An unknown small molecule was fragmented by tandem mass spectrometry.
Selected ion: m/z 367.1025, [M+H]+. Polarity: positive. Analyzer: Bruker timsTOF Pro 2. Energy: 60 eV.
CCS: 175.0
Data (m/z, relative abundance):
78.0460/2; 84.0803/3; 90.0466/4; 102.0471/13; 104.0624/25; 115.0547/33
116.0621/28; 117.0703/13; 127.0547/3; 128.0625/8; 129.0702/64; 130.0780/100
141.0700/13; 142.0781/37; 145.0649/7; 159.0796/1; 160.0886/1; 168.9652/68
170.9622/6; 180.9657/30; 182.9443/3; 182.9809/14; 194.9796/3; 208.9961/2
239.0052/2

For [M+H]+ the neutral molecule weighs 367.1025 - 1.0073 = 366.0952.
The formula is C17H23BrN2O2 (+2.5 ppm, RDBE 7).
Fragments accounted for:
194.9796 C9H8Br+, loss of C8H16N2O2
182.9809 C8H8Br+, loss of C9H16N2O2
180.9657 C8H6Br+, loss of C9H18N2O2
168.9652 C7H6Br+, loss of C10H18N2O2
142.0781 C11H10+, loss of C6H14BrN2O2
141.0700 C11H9+, loss of C6H15BrN2O2
130.0780 C10H10+, loss of C7H14BrN2O2
129.0702 C10H9+, loss of C7H15BrN2O2
Hence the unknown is NCC1CCN(C(=O)C2(c3cccc(Br)c3)CCOCC2)C1, corresponding to C17H23BrN2O2.
Similar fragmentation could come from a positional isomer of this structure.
